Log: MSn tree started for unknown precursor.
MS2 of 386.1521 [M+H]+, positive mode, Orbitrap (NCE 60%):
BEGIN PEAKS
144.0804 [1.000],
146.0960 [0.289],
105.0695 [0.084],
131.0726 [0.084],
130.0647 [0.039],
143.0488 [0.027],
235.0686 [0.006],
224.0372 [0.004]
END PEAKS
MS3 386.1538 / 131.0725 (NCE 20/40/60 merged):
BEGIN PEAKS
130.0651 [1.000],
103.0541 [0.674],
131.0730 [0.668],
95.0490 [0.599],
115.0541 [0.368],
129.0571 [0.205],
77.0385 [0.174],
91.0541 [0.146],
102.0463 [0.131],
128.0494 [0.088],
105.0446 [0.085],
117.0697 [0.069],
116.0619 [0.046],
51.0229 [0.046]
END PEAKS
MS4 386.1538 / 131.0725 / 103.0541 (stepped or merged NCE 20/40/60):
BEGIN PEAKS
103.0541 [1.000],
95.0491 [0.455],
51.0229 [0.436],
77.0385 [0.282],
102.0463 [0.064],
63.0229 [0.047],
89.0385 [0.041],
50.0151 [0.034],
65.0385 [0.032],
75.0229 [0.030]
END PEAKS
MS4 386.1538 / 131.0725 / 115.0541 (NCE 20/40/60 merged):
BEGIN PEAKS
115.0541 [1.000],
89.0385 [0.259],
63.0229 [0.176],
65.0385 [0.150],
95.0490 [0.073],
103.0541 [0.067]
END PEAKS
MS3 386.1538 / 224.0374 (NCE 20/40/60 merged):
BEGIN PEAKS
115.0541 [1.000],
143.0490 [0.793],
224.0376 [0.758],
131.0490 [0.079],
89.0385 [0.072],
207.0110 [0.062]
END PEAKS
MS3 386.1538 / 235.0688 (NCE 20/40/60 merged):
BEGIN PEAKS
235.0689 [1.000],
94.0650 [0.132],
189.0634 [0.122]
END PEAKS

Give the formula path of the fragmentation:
C20H24N3O3S+, minus C11H15N2O3S gives C9H9N+, minus CH2N gives C8H7+
C20H24N3O3S+, minus C11H15N2O3S gives C9H9N+, minus H2N gives C9H7+
C20H24N3O3S+, minus C10H14N2 gives C10H10NO3S+
formula: C20H23N3O3S
smiles: CN1Cc2ccccc2C(NC(=O)c2cc3c(c(S(N)(=O)=O)c2)CCC3)C1
